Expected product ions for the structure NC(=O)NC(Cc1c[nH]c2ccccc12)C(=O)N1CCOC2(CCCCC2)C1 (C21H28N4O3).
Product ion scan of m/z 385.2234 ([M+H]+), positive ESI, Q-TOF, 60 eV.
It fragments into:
159.092:100.0
132.082:79.4
156.138:49.1
142.066:47.5
95.086:44.0
167.061:43.7
130.065:43.7
170.060:37.6
Collision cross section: 272.8
